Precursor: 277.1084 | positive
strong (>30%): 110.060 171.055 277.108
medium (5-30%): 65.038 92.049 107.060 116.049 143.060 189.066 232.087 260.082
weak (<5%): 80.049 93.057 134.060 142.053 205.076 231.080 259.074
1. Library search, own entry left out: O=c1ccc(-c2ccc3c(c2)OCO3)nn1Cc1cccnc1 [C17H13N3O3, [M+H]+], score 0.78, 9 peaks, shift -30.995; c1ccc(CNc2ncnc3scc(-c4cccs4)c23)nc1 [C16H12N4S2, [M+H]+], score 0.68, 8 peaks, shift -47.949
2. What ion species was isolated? [M+H]+
3. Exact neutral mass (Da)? 276.1011
4. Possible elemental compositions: C16H12N4O (0.0 ppm), C8H13F5N4O (+0.6 ppm), C8H14ClFN8 (-1.0 ppm), C16H20S2 (+1.7 ppm), C9H18F2O7 (-3.4 ppm); 15 CHNOPSFCl formulas within 5 ppm
5. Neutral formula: C16H12N4O
6. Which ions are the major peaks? 260.082 C16H10N3O+; 93.057 C6H7N+; 92.049 C6H6N+
7. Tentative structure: O=c1c2[nH]c3ccccc3c2cnn1Cc1ccccn1
8. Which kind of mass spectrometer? Orbitrap ID-X
9. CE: merged NCE 20/45/60
